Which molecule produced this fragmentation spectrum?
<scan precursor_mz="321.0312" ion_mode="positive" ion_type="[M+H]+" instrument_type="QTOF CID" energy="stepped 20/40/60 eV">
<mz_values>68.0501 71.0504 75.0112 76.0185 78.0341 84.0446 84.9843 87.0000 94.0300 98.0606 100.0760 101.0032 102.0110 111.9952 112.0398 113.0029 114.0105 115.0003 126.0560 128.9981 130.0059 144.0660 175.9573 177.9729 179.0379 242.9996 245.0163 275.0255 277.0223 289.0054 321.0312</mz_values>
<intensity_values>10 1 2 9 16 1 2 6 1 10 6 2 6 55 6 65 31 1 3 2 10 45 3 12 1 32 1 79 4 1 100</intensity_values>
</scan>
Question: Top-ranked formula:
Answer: C11H13ClN2O5S
Question: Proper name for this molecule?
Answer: (2S,4R)-1-[(5-chloropyridin-3-yl)sulfonyl]-4-methoxypyrrolidine-2-carboxylic acid
Question: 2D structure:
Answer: O=S(=O)(c1cncc(Cl)c1)N1CC(OC)CC1C(=O)O
